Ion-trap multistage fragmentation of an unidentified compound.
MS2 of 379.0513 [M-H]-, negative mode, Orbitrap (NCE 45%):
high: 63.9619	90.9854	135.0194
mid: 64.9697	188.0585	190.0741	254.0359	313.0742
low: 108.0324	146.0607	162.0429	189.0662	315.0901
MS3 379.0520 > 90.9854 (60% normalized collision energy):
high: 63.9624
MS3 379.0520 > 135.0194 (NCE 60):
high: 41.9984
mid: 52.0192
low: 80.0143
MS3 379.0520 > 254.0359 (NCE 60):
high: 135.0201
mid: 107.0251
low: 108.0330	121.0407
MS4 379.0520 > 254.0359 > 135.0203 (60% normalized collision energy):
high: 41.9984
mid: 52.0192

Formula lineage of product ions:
C17H16ClN2O4S- -(C15H13ClN2O2)-> C2H3O2S-
C17H16ClN2O4S- -(C11H13ClO2S)-> C6H3N2O2-
formula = C17H17ClN2O4S
smiles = O=C(Nc1ccc(=O)n(Cc2ccccc2Cl)c1)C1CCS(=O)(=O)C1
